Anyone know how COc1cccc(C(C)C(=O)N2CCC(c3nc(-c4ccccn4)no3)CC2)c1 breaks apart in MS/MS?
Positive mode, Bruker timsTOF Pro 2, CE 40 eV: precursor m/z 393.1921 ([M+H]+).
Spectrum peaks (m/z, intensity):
(135.0814 1.00)
(231.1247 0.77)
(120.0569 0.19)
(112.0766 0.15)
(105.0708 0.13)
(84.0815 0.06)
(103.0547 0.03)
(82.0659 0.02)
(198.1035 0.02)
Collision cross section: 181.2
